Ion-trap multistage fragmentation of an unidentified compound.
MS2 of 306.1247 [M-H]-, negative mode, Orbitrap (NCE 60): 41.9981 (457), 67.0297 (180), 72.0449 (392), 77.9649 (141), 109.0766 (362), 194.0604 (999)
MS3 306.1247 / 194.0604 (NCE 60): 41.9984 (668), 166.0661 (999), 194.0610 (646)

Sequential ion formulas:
C18H16N3O2-, minus C5H8N2O gives C13H8NO-
Question: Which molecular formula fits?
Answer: C18H17N3O2
Question: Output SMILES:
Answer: CNC(=O)CCNC(=O)c1ccccc1-c1ccccc1C#N
